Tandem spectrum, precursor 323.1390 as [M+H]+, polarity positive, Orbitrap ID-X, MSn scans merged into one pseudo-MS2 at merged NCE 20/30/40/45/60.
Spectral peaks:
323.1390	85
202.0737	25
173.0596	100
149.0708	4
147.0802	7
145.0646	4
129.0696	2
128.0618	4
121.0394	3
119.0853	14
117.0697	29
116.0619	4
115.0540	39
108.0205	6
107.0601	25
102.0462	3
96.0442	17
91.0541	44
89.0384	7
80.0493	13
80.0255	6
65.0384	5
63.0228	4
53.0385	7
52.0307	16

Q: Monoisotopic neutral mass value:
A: 322.1317
Q: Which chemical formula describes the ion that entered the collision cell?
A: C19H19N2O3+
Q: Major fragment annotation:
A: 173.0596 C11H9O2+; 119.0853 C9H11+; 117.0697 C9H9+; 115.0540 C9H7+; 107.0601 C6H7N2+
Q: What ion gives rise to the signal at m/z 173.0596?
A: C11H9O2+
Q: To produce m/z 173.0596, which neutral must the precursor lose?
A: C8H10N2O
Q: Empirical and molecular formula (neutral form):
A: C19H18N2O3
Q: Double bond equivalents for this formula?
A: 12
Q: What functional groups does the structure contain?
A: amide; benzene ring; furan
Q: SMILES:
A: CC(=O)Nc1ccc(NC(=O)c2oc3ccc(C)cc3c2C)cc1
